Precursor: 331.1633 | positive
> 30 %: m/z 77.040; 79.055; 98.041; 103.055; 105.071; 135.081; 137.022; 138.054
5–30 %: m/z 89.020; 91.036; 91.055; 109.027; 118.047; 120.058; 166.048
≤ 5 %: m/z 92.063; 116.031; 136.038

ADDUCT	[M+H]+
FORMULA	C16H21F3N2O2
PRECURSOR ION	C16H22F3N2O2+
FRAGMENTS	138.054 C5H7F3N+, 137.022 C5H4F3O+, 109.027 C4H4F3+
NAME	(3S,4S)-N-[2-(2-methoxyphenyl)ethyl]-N-methyl-4-(trifluoromethyl)pyrrolidine-3-carboxamide
SMILES	COc1ccccc1CCN(C)C(=O)C1CNCC1C(F)(F)F
INSTRUMENT	Bruker timsTOF Pro 2
COLLISION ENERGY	60 eV
CCS	166.4
